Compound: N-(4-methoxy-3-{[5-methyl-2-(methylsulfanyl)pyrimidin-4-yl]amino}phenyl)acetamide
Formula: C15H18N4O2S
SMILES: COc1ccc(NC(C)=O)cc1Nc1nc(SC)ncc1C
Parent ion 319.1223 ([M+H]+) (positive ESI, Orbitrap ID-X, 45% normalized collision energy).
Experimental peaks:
189.0900	3
257.1036	19
261.0807	8
287.0966	100
289.0759	3
303.0918	4
304.0995	7
319.1229	9
